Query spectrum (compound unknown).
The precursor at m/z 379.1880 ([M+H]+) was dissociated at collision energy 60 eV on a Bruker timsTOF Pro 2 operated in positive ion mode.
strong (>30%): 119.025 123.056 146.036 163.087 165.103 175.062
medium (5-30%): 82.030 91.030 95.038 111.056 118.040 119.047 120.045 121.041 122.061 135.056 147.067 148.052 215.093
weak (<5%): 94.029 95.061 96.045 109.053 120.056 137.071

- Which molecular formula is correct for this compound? C20H22N6O2
- In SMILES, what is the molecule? O=C(c1ccc2nncn2c1)N1CCC(Oc2cccnc2N2CCCC2)C1
